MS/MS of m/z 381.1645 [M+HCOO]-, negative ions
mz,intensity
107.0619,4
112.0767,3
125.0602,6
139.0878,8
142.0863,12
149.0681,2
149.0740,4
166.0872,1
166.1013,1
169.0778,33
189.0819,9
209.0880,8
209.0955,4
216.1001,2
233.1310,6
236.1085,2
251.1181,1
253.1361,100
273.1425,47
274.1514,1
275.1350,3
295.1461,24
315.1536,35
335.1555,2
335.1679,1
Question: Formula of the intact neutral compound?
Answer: C15H23F3N2O3
Question: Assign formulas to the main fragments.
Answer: 295.1461 C15H20FN2O3-; 273.1425 C13H19F2N2O2-; 253.1361 C13H18FN2O2-; 169.0778 C8H10FN2O-; 142.0863 C7H12NO2-
Question: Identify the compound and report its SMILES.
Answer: FC(F)(F)C1CCC(NC(C)=O)CN1C(=O)CC1CCOCC1
Question: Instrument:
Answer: Bruker timsTOF Pro 2
Question: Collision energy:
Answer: 40 eV
Question: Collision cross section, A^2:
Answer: 182.1
